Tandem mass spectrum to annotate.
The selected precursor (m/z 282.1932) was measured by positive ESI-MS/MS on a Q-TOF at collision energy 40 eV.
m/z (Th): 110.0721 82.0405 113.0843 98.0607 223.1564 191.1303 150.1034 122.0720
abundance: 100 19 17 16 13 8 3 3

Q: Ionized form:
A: [M+H]+
Q: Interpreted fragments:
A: 223.1564 C11H19N4O+, 191.1303 C10H15N4+, 110.0721 C5H8N3+, 98.0607 C5H8NO+, 82.0405 C3H4N3+
Q: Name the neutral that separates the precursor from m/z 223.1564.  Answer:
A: C2H5NO
Q: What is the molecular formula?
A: C13H23N5O2
Q: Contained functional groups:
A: amide, methoxy, tertiary amine, pyrrolidine
Q: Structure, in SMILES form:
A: c1nn(CC)nc1CN1CCCC1(COC)C(=O)NC
Q: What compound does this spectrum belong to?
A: 1-[(2-ethyl-2H-1,2,3-triazol-4-yl)methyl]-2-(methoxymethyl)-N-methylpyrrolidine-2-carboxamide
